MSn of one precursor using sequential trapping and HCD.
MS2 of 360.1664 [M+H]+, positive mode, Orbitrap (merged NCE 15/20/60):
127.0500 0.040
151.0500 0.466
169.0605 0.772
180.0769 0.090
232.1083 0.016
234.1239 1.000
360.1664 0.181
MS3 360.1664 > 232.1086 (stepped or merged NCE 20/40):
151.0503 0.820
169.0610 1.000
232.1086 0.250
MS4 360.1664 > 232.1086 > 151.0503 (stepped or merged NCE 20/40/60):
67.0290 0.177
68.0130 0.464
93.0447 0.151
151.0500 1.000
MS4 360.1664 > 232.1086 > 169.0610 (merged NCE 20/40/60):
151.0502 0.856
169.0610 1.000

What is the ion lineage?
C17H22N5O4+ -(C5H8N2O2)-> C12H14N3O2+ -(C5H7N)-> C7H7N2O2+
Question: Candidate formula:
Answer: C17H21N5O4
Question: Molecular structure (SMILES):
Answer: COc1cnc(OC2CCN(C(=O)c3cc4n(n3)CCCO4)CC2)nc1
